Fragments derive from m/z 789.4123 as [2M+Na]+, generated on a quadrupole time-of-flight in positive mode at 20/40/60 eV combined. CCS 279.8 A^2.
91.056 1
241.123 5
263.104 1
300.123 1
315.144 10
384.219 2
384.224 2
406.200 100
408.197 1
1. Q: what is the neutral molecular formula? C23H29NO4
2. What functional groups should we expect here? amide, methoxy, benzene ring
3. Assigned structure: C1CCOC(CC(=O)NC(C)c2ccc(OCc3ccccc3)c(OC)c2)C1
4. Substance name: N-{1-[4-(benzyloxy)-3-methoxyphenyl]ethyl}-2-(oxan-2-yl)acetamide
